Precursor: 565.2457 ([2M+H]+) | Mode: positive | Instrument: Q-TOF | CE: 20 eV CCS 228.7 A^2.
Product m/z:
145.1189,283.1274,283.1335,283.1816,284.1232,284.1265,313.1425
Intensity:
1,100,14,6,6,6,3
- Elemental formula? C14H19FN2OS
